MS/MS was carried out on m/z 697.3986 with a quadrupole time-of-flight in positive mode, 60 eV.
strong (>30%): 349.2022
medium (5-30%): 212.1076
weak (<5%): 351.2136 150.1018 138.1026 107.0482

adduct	[2M+H]+
neutral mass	348.1950
formula	C21H24N4O
fragments	349.2022 C21H25N4O+; 212.1076 C14H14NO+
rdbe	12
smiles	n12c(nnc1Cc1ccc(NCc3cccc(O)c3)cc1)CCCCC2
